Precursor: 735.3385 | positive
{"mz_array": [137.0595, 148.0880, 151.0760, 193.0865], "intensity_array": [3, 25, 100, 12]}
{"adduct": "[2M+H]+", "formula": "C19H21N5O3", "smiles": "COc1ccc(CCC(=O)Nc2cc(-n3cnnn3)ccc2C)cc1OC", "instrument": "Bruker timsTOF Pro 2", "collision_energy": "60 eV", "ccs": "253.8"}
